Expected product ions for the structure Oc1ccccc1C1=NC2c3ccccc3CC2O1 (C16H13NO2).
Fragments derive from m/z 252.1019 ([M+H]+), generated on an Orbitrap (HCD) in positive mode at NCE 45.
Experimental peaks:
mz,intensity,formula
115.0538,384,C9H7+
117.0569,21,C8H7N+
120.0440,176,C7H6NO+
121.0280,500,C7H5O2+
132.0804,999,C9H10N+
252.1018,29,C16H14NO2+
